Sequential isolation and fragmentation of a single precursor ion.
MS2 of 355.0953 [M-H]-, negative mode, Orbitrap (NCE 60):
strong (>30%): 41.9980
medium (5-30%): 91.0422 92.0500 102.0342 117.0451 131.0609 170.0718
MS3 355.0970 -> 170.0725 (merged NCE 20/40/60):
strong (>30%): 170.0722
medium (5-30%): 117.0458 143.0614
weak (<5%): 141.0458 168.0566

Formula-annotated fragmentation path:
C18H16ClN4O2- -(C8H8ClNO2)-> C10H8N3-
Question: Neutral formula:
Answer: C18H17ClN4O2
Question: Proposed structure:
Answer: COc1cc(Cl)cc(C(=O)NCCc2cnn(-c3ccccc3)n2)c1
